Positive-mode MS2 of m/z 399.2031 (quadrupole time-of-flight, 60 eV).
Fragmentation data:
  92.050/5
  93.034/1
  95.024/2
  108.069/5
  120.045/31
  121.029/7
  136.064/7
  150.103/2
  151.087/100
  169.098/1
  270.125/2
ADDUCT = [M+H]+
NEUTRAL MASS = 398.1954
PRECURSOR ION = C21H27N4O4+
FRAGMENTS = 151.087 C8H11N2O+, 136.064 C7H8N2O+, 120.045 C7H6NO+
FORMULA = C21H26N4O4
RDBE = 11
GROUPS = carboxylic acid; amide; benzene ring; piperidine; pyrazole
NAME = 1-[4-(3-tert-butyl-1H-pyrazole-5-amido)benzoyl]piperidine-4-carboxylic acid
SMILES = CC(C)(C)c1cc(C(=O)Nc2ccc(C(=O)N3CCC(C(=O)O)CC3)cc2)[nH]n1
